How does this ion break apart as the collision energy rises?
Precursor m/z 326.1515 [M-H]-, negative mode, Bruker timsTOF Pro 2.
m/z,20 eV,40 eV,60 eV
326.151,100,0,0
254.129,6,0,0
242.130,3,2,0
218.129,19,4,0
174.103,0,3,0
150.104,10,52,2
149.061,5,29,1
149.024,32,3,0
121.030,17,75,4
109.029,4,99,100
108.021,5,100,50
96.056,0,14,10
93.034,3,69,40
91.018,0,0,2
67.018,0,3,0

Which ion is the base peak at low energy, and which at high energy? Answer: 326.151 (C18H20N3O3-) and 109.029 (C6H5O2-), respectively.
FORMULA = C18H21N3O3
SMILES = Cc1cnn(CC2CC2)c1NC(=O)C1Oc2ccccc2OC1C
